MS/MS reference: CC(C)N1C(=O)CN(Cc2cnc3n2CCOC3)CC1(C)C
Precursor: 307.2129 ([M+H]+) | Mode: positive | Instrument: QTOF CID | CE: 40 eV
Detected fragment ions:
# Peak m/z,Rel. Int.,ion
307.212,15,C16H27N4O2+
265.166,6,C13H21N4O2+
183.150,34,C10H19N2O+
179.119,3,C10H15N2O+
155.155,9,C9H19N2+
141.103,10,C7H13N2O+
139.086,3,C7H11N2O+
137.071,82,C7H9N2O+
134.024,5,
127.087,2,C6H11N2O+
125.071,100,C6H9N2O+
113.107,5,C6H13N2+
112.076,3,C6H10NO+
109.076,7,C6H9N2+
98.097,2,C6H12N+
95.061,7,C5H7N2+
85.040,2,
84.081,27,C5H10N+
81.045,4,C4H5N2+
72.081,10,C4H10N+
